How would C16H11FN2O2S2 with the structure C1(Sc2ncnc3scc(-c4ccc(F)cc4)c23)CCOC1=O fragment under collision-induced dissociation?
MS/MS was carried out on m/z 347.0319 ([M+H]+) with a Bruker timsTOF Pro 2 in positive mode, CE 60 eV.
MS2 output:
# MAJOR
260.9956 [C12H6FN2S2+] / 229.0240 [C12H6FN2S+] / 158.0405
# MODERATE
202.0138 / 185.0519 / 228.0212 / 233.9847 / 255.0391 / 165.0454
# MINOR
214.0127 [C12H5FNS+] / 235.9998 / 206.9735 / 209.0174 / 268.0463 / 241.0289 / 267.0390 / 289.0273 [C14H10FN2S2+] / 231.0406 / 201.0171 / 245.9853 [C12H5FNS2+]
CCS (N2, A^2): 171.0
